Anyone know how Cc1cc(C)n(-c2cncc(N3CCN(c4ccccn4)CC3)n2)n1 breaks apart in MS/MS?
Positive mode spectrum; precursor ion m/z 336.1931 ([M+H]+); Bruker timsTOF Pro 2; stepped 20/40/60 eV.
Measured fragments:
78.034,13 "C5H4N+"
93.045,3 "C5H5N2+"
94.066,3
95.061,2 "C5H7N2+"
109.076,2 "C6H9N2+"
119.061,8 "C7H7N2+"
121.077,45 "C7H9N2+"
132.068,2 "C8H8N2+"
133.076,2 "C8H9N2+"
136.087,3 "C7H10N3+"
147.092,10 "C9H11N2+"
213.114,2 "C12H13N4+"
216.125,22 "C11H14N5+"
242.140,3 "C13H16N5+"
336.193,100 "C18H22N7+"
